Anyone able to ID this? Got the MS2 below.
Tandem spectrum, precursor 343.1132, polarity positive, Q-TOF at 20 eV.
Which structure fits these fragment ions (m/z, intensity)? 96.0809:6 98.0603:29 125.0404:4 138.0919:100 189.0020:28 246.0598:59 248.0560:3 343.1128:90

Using [M+H]+, the arithmetic 343.1132 - 1.0073 gives 342.1059 Da for M.
90 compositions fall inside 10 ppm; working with C15H19FN2O4S (+2.8 ppm; RDBE 7).
Main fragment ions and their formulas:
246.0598 C10H13FNO3S+, loss of C5H7NO
189.0020 C7H6FO3S+, loss of C8H14N2O
125.0404 C7H6FO+, loss of C8H14N2O3S
98.0603 C5H8NO+, loss of C10H12FNO3S
96.0809 C6H10N+, loss of C9H10FNO4S
Substructure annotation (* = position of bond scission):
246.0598 *C(CC)NS(=O)(=O)c1ccc(F)c(OC)c1
189.0020 *S(=O)(=O)c1ccc(F)c(OC)c1
125.0404 *c1ccc(F)c(OC)c1
98.0603 *c1c(C)noc1C
We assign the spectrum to N-[1-(3,5-dimethyl-1,2-oxazol-4-yl)propyl]-4-fluoro-3-methoxybenzene-1-sulfonamide, formula C15H19FN2O4S, SMILES CCC(NS(=O)(=O)c1ccc(F)c(OC)c1)c1c(C)noc1C.
